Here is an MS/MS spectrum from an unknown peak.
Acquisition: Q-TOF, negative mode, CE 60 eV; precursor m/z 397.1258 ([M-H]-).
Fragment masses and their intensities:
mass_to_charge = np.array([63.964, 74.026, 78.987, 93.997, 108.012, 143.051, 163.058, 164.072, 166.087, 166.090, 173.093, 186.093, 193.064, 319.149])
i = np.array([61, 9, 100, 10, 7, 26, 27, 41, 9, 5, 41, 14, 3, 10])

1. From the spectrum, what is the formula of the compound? C15H24F2N2O6S
2. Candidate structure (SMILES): CS(=O)(=O)N(CC(=O)O)CC1CN(C(=O)C2CCC(F)(F)CC2)CCO1
